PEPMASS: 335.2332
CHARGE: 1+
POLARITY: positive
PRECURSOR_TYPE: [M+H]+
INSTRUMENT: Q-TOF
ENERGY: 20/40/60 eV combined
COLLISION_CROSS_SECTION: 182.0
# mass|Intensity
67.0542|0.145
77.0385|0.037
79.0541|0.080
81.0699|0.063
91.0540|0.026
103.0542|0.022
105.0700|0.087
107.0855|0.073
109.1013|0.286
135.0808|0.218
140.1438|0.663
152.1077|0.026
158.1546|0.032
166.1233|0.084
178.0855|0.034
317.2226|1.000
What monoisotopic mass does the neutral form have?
334.2256
Formula, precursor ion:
C19H31N2O3+
Top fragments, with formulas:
317.2226 C19H29N2O2+, 166.1233 C10H16NO+, 140.1438 C9H18N+, 135.0808 C9H11O+, 109.1013 C8H13+, 105.0700 C8H9+, 79.0541 C6H7+, 67.0542 C5H7+
Assign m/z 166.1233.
C10H16NO+
Observed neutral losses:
H2O (water) to 317.2226
Key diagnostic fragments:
77.0385 = phenyl
Assigned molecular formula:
C19H30N2O3
Q: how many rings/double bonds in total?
6
Groups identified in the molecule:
alcohol; methoxy; urea; benzene ring
Structure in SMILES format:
COc1ccccc1CCNC(=O)N(C)CC1(O)CCCCCC1
